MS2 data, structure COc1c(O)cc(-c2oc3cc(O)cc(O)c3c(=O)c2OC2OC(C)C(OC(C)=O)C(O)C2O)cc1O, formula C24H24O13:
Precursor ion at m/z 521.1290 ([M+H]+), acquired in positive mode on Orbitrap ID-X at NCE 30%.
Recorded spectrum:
[333.060,100.0] C16H13O8+ / [129.054,42.5] C6H9O3+ / [69.033,34.2] C4H5O+ / [111.044,13.1] C6H7O2+ / [83.049,10.7] C5H7O+ / [189.076,6.1] C8H13O5+ / [85.028,3.6] C4H5O2+ / [71.049,2.8] C4H7O+.
